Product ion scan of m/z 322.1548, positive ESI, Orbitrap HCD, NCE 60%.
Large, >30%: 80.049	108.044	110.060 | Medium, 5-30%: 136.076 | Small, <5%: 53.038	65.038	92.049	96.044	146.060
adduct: [M+H]+
formula: C19H19N3O2
name: N-[(2-ETHOXYPYRIDIN-3-YL)METHYL]-N-METHYLQUINOLINE-2-CARBOXAMIDE
smiles: c1cccc2ccc(C(=O)N(C)Cc3cccnc3OCC)nc12
